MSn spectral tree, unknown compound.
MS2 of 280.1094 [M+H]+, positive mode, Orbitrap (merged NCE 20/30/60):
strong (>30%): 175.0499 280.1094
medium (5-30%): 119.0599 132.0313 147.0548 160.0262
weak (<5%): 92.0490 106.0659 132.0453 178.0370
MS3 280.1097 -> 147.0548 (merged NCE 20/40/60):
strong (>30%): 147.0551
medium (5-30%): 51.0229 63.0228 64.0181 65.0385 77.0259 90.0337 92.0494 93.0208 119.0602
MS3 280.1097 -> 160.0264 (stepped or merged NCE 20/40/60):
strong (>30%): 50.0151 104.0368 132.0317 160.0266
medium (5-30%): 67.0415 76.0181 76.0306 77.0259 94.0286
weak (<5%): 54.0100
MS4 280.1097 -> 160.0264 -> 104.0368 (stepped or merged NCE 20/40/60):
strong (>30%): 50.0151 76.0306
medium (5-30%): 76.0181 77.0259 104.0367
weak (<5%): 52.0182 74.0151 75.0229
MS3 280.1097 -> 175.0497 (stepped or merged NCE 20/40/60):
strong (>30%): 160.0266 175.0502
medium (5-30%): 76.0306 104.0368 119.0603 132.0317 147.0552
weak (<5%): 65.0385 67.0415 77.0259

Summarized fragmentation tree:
C13H15FN3O3+ -(C5H8FNO2)-> C8H7N2O+
C13H15FN3O3+ -(C5H11FNO)-> C8H4N2O2+ -(C2O2)-> C6H4N2+
C13H15FN3O3+ -(C4H8FNO)-> C9H7N2O2+
Top-ranked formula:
C13H14FN3O3
Structure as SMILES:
COc1cccc2c(C(=O)N3CC(F)(CO)C3)cnn12
Compound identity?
(3-fluoro-1-{7-methoxypyrazolo[1,5-a]pyridine-3-carbonyl}azetidin-3-yl)methanol
